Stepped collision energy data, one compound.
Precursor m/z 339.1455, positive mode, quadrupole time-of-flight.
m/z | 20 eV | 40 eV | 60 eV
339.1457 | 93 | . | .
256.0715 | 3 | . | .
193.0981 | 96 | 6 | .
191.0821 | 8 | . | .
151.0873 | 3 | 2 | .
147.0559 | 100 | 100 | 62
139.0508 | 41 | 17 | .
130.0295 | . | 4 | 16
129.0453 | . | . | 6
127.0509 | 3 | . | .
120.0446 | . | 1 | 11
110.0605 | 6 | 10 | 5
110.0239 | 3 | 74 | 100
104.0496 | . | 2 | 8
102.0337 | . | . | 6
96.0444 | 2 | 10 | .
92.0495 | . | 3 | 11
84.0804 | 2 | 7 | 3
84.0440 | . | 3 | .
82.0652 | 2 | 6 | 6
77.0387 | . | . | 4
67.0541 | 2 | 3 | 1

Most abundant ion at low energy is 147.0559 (C8H7N2O+); at high energy it is 110.0239 (C5H4NO2+).
1. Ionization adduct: [M+H]+
2. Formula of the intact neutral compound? C18H18N4O3
3. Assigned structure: Cc1cc(C(=O)N2CCC(n3cnc4ccccc4c3=O)CC2)no1
